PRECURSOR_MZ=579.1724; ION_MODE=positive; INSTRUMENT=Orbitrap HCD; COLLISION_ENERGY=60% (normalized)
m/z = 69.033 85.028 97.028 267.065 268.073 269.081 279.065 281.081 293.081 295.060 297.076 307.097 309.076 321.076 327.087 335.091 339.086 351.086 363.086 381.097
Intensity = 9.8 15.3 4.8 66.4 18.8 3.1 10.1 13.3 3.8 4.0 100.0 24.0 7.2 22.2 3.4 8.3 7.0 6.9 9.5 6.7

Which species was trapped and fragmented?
[M+H]+
Monoisotopic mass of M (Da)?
578.1636
Parent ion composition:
C27H31O14+
Formula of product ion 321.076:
C19H13O5+
Loss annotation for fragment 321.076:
C8H18O9
Molecular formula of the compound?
C27H30O14
Present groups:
phenol; alcohol; glycoside; benzene ring
What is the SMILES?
O=c1c(-c2ccc(OC3OC(CO)C(O)C(O)C3O)cc2)coc2c(C3OC(CO)C(O)C(O)C3O)c(O)ccc12
